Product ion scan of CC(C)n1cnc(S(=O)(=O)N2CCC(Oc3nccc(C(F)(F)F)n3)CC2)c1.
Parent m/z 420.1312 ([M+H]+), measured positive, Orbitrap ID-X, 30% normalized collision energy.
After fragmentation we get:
256.1117, 100.0
202.0647, 40.6
191.0487, 6.9
190.0645, 5.5
214.0649, 3.4
159.0588, 3.1
159.0806, 2.7
160.0176, 2.6
67.0542, 2.5
